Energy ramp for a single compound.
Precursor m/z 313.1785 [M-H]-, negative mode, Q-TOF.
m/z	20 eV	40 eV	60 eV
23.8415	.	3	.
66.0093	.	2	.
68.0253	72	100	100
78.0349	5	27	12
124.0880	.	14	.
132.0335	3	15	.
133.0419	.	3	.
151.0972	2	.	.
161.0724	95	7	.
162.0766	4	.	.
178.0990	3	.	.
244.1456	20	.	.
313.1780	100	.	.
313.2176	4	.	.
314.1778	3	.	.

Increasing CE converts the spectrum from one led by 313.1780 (C16H21N6O-) to one led by 68.0253 (C2H2N3-).
fragments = 244.1456 C14H18N3O-, 161.0724 C9H9N2O-, 132.0335 C5H2N5-, 124.0880 C6H10N3-, 78.0349 C5H4N-, 68.0253 C2H2N3-
formula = C16H22N6O
smiles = CCC(NC(=O)N1CCCC(n2cncn2)C1)c1ccncc1
name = N-[1-(pyridin-4-yl)propyl]-3-(1H-1,2,4-triazol-1-yl)piperidine-1-carboxamide
